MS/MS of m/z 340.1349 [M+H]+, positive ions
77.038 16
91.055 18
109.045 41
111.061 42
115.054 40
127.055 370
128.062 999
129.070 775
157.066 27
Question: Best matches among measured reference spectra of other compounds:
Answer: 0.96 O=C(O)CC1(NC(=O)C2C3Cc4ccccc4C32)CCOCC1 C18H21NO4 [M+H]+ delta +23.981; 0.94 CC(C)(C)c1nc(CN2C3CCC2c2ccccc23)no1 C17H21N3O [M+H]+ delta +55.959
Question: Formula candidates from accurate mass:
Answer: C20H18FNO3 (+1.6 ppm), C20H21NO2S (-4.9 ppm), C13H21N7S2 (-7.0 ppm), C11H21F4NO6 (-8.5 ppm); 57 CHNOPSFCl formulas within 10 ppm
Question: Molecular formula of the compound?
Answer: C20H18FNO3
Question: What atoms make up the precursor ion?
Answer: C20H19FNO3+
Question: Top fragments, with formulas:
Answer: 129.070 C10H9+; 128.062 C10H8+; 127.055 C10H7+; 111.061 C7H8F+; 109.045 C7H6F+
Question: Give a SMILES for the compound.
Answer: Cc1cc(C(NC(=O)C2C3Cc4ccccc4C32)C(=O)O)ccc1F
Question: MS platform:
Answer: Bruker timsTOF Pro 2
Question: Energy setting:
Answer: 60 eV
Question: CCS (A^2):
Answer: 185.3
